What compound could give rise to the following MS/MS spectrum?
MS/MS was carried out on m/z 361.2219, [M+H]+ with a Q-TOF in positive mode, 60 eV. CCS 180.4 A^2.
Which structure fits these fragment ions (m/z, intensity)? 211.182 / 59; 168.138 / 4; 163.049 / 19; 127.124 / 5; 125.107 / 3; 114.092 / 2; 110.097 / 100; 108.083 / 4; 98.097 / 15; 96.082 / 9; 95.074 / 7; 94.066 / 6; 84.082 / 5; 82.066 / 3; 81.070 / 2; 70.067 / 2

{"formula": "C17H27F3N4O", "smiles": "CC(C)(C)C(=O)NCC1CCCN(Cc2nccn2CC(F)(F)F)C1"}
